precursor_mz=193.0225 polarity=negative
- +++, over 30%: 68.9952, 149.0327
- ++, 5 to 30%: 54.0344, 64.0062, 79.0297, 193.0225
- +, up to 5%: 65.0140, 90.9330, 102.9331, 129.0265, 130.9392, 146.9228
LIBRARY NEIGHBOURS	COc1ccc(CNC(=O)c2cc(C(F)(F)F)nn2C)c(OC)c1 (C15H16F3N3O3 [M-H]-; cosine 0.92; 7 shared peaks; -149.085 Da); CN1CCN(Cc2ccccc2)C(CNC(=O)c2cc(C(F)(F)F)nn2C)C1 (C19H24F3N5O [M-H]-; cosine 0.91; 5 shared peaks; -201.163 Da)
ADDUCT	[M-H]-
NEUTRAL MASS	194.0303
FORMULA	C6H5F3N2O2
PRECURSOR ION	C6H4F3N2O2-
FRAGMENTS	149.0327 C5H4F3N2-, 129.0265 C5H3F2N2-, 79.0297 C4H3N2-, 68.9952 CF3-, 64.0062 C3N2-
SMILES	Cn1nc(C(F)(F)F)cc1C(=O)O
INSTRUMENT	Orbitrap ID-X
COLLISION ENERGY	NCE 15/20/60 merged
